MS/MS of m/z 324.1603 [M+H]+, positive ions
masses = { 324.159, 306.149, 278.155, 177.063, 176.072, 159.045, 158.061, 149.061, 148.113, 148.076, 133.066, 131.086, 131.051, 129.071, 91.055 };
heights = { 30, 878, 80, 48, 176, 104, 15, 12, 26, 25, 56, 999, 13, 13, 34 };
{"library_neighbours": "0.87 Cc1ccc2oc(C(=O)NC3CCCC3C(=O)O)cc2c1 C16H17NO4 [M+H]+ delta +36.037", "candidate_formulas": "C15H24F3NOS (-0.1 ppm), C20H21NO3 (+2.7 ppm), C14H26ClNO5 (+9.5 ppm); 32 CHNOPSFCl formulas within 10 ppm", "formula": "C20H21NO3", "precursor_ion": "C20H22NO3+", "groups": "carboxylic acid, amide, benzene ring", "smiles": "O=C(CCc1ccccc1C(=O)O)NC1CC(c2ccccc2)C1", "instrument": "Bruker timsTOF Pro 2", "collision_energy": "20 eV", "ccs": "184.6"}
